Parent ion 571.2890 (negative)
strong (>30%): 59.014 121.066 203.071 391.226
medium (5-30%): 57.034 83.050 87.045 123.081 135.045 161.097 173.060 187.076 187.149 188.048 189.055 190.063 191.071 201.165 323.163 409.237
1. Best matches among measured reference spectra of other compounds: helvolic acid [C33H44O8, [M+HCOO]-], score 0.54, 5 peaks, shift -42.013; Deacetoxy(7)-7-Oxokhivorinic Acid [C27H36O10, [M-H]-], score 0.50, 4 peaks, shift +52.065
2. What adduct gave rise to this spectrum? [M+HCOO]-
3. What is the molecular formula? C31H42O7
4. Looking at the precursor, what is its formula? C32H43O9-
5. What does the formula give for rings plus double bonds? 11
6. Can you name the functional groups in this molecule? carboxylic acid; ester; ketone; alcohol; steroid-type tetracycle; prenyl
7. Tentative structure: CC(=O)OC1CC2(C)C(CCC3C4(C)C=CC(=O)C(C)C4C(O)C(=O)C32C)C1=C(CCC=C(C)C)C(=O)O
8. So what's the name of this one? Helvolinic acid
9. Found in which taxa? Chaetomidium setosum, Cephalosporium caerulens
10. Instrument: Orbitrap ID-X
11. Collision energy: NCE 60
